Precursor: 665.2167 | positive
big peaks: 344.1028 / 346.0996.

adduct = [2M+Na]+
formula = C17H20ClNO3
precursor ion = C34H40Cl2N2NaO6+
instrument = Bruker timsTOF Pro 2
collision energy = 40 eV
ccs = 254.7
